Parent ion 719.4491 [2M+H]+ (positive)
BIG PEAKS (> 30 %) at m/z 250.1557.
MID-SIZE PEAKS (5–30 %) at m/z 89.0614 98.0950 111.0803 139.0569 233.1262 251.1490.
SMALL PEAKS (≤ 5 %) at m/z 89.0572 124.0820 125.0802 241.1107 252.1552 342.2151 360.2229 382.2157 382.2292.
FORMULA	C20H29N3O3
FRAGMENTS	250.1557 C13H20N3O2+; 111.0803 C7H11O+; 98.0950 C6H12N+
SMILES	CCC1(C)CC1C(=O)N1CC(NC(=O)c2cncc(OC)c2)CCC1C
INSTRUMENT	Bruker timsTOF Pro 2
COLLISION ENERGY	60 eV
CCS	274.8
